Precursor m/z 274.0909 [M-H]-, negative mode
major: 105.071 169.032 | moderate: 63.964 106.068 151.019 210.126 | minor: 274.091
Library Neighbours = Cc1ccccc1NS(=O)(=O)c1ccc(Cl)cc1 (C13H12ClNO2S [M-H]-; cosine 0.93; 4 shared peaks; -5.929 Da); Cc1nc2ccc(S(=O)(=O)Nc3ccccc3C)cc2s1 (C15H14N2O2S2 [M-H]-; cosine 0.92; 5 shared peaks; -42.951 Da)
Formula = C15H17NO2S
Precursor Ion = C15H16NO2S-
Fragments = 169.032 C8H9O2S-; 106.068 C7H8N-; 105.071 C8H9-; 63.964 O2S-
Groups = aniline nitrogen; sulfonamide; benzene ring
Name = 2,4-dimethyl-N-(2-methylphenyl)benzene-1-sulfonamide
Smiles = Cc1ccc(S(=O)(=O)Nc2ccccc2C)c(C)c1
Instrument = Bruker timsTOF Pro 2
Collision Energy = 40 eV
Ccs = 163.5
